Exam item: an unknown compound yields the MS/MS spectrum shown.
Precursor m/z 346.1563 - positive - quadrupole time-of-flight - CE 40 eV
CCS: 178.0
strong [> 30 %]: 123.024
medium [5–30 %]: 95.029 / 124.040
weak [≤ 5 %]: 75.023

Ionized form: [M+H]+. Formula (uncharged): C18H20FN3O3. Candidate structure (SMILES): C1CCN(C(=O)c2ncoc2CC)CCN1C(=O)c1ccc(F)cc1.
